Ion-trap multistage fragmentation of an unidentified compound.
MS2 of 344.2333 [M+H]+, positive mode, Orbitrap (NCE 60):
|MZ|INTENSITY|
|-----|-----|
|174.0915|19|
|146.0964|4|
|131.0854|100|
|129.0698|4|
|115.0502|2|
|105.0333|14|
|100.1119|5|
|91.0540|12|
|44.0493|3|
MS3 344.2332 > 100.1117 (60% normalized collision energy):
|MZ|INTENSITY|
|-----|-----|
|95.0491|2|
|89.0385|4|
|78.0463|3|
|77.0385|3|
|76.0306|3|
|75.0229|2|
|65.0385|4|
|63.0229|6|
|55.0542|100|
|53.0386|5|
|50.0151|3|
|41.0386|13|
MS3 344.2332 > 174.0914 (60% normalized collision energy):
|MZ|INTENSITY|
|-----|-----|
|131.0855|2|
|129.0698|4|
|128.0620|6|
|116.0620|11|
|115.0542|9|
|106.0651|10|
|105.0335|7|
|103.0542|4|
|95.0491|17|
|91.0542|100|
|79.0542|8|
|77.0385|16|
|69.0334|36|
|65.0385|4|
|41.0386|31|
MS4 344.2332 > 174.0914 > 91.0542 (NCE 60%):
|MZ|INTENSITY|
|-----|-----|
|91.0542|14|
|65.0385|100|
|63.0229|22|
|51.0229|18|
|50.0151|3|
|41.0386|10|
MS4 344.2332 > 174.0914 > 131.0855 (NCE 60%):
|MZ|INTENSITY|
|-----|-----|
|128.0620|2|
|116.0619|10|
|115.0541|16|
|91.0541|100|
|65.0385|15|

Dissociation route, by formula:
C20H30N3O2+ -(C14H16N2O2)-> C6H14N+
C20H30N3O2+ -(C9H18N2O)-> C11H12NO+ -(C4H5NO)-> C7H7+
C20H30N3O2+ -(C9H18N2O)-> C11H12NO+ -(CHNO)-> C10H11+
1. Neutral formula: C20H29N3O2
2. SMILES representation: c1ccc(C2CCCN2C(=O)NC(C)C(=O)N2CCCCC2C)cc1
